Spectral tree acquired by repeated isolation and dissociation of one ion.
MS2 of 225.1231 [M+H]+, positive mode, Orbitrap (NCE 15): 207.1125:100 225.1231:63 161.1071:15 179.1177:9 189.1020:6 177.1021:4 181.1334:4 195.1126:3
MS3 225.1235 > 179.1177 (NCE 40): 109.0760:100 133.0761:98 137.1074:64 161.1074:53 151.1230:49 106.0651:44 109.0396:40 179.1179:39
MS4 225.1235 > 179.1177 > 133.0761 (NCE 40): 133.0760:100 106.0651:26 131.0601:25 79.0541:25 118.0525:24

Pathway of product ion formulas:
C11H17N2O3+ -(CH2O2)-> C10H15N2O+ -(C2H6O)-> C8H9N2+
FORMULA: C11H16N2O3
SMILES: CCn1cc(C(=O)O)c(C2CCOCC2)n1
